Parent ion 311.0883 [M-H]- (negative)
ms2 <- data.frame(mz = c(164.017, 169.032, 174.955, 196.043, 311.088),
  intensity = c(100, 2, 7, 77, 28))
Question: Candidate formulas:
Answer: C14H15ClF2N4 (+0.8 ppm), C10H16F3N4O2P (-2.3 ppm), C14H20N2O2S2 (-3.3 ppm), C8H16F4N2O6 (+3.6 ppm); 26 CHNOPSFCl formulas within 5 ppm
Question: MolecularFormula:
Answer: C14H20N2O2S2
Question: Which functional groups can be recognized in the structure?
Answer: ester, methoxy, thiophene
Question: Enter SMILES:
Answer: CCCCNC(=S)Nc1sc2c(c1C(=O)OC)CCC2
Question: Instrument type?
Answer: Orbitrap ID-X
Question: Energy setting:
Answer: NCE 15%
